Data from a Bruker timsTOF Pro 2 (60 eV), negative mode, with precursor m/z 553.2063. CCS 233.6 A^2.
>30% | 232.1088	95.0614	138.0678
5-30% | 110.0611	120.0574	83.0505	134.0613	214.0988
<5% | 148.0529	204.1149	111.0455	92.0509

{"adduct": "[2M-H]-", "formula": "C13H15N3O4", "fragments": "232.1088 C12H14N3O2-, 138.0678 C6H8N3O-, 95.0614 C5H7N2-", "groups": "carboxylic acid; amide; furan; pyrazole", "smiles": "CCc1cc(C(=O)NCc2cc(C)c(C(=O)O)o2)n[nH]1"}
